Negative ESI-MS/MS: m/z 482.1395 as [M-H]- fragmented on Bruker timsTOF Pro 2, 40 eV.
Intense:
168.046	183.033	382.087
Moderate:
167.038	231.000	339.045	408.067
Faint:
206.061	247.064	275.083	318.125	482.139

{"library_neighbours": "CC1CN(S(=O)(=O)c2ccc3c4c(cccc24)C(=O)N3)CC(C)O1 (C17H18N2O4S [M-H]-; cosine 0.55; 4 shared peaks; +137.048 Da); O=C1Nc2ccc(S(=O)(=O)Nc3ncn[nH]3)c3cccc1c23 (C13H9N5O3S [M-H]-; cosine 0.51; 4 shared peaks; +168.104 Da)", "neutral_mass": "483.1464", "formula": "C24H25N3O6S", "fragments": "382.087 C19H16N3O4S-, 339.045 C17H11N2O4S-, 168.046 C11H6NO-", "smiles": "CC(C)(C)OC(=O)NCCOc1cccc(NS(=O)(=O)c2ccc3c4c(cccc24)C(=O)N3)c1"}
